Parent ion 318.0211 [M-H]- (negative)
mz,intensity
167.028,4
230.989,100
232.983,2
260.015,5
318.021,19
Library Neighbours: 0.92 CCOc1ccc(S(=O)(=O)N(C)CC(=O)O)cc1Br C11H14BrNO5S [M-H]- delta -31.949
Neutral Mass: 319.0281
Candidate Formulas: C12H14ClNO5S (+0.8 ppm), C15H7F2NO5 (-2.7 ppm), C8H8Cl2FN9 (+6.3 ppm), C8H14ClNO10 (-7.0 ppm), C8H10ClN7O3S (+9.2 ppm); 82 CHNOPSFCl formulas within 10 ppm
Formula: C12H14ClNO5S
Smiles: CC1Cc2cc(S(=O)(=O)N(C)CC(=O)O)cc(Cl)c2O1
Instrument: Bruker timsTOF Pro 2
Collision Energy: 20 eV
Ccs: 174.8
